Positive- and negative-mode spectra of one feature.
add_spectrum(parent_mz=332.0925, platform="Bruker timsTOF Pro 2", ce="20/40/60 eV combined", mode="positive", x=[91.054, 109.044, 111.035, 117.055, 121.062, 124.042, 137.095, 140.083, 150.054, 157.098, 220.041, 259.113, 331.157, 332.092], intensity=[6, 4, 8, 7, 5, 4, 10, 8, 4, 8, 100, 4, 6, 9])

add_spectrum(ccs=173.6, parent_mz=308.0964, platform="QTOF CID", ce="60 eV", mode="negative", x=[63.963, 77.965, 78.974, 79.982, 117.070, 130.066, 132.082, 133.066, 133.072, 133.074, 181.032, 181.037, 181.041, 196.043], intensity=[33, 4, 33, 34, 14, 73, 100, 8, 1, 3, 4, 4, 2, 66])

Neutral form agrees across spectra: 309.1033 from 332.0925 as [M+Na]+, 309.1037 from 308.0964 as [M-H]-.
Which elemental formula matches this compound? C15H19NO4S. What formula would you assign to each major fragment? from the [M-H]- precursor, 196.043 C9H10NO2S-, 117.070 C9H9-, 79.982 H2NO2S-, 78.974 HNO2S-, 63.963 O2S-. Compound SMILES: CC(NS(=O)(=O)c1ccc2c(c1)CCC2)(C(=O)O)C1CC1. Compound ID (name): 2-cyclopropyl-2-(2,3-dihydro-1H-indene-5-sulfonamido)propanoic acid.
